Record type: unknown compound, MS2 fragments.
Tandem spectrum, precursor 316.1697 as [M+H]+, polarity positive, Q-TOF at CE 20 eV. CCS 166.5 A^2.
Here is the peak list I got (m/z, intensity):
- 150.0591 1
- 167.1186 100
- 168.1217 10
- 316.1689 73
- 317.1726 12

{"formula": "C14H25N3O3S", "smiles": "CS(=O)(=O)C1CCN(C(=O)NCC2CCN(C3CC3)C2)C1", "name": "N-[(1-cyclopropylpyrrolidin-3-yl)methyl]-3-methanesulfonylpyrrolidine-1-carboxamide"}
